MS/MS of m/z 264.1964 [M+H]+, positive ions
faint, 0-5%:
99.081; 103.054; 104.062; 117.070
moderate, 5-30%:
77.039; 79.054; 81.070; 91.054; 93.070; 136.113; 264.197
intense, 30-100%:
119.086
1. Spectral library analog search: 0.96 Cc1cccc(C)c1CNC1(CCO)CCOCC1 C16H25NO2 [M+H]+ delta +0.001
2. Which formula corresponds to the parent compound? C16H25NO2
3. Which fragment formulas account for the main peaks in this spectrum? 119.086 C9H11+, 91.054 C7H7+, 77.039 C6H5+
4. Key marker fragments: 91.054 = benzyl/tropylium; 77.039 = phenyl
5. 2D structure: Cc1cccc(CNC2(CCO)CCOCC2)c1C
6. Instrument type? Bruker timsTOF Pro 2
7. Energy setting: 20/40/60 eV combined
8. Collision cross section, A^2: 162.5
